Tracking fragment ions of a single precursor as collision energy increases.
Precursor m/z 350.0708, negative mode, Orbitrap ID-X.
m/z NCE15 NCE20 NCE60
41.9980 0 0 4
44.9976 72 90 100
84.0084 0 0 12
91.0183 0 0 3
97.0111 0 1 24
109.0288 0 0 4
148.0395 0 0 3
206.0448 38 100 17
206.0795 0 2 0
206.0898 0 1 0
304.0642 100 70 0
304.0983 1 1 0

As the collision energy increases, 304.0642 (C15H14NO4S-) gives way to 44.9976 (CHO2-) as the dominant ion.
Anyone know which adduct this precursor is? [M+HCOO]-. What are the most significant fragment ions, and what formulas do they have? 304.0642 C15H14NO4S-; 97.0111 C5H5S-; 84.0084 C3H2NO2-; 44.9976 CHO2-. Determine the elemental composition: C15H15NO4S. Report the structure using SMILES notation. Cc1ccsc1C(O)CNC(=O)c1ccc2c(c1)OCO2.
